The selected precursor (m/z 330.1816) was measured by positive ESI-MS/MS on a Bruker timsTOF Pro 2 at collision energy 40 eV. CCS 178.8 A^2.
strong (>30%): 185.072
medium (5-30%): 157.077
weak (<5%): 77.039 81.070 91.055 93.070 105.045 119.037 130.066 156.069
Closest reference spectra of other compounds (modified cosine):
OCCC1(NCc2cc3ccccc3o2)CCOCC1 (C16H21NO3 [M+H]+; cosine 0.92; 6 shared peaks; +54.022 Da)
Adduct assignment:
[M+H]+
MolecularFormula:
C18H23N3O3
Label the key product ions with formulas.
185.072 C11H9N2O+; 157.077 C10H9N2+; 156.069 C10H8N2+
From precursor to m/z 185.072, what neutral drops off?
C7H15NO2
Putative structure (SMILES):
O=C(NC1(CCO)CCOCC1)c1nc(C2CC2)n2ccccc12
